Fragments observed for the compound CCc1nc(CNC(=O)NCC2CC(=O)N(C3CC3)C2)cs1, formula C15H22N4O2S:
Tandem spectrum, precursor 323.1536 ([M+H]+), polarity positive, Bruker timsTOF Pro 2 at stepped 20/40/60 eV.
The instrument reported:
low abundance, up to 5%: m/z 72.081 [C4H10N+]	128.034
less abundant, 5 to 30%: m/z 70.995	155.119 [C8H15N2O+]	169.044 [C7H9N2OS+]	323.154 [C15H23N4O2S+]
abundant, over 30%: m/z 126.038 [C6H8NS+]	143.065 [C6H11N2S+]
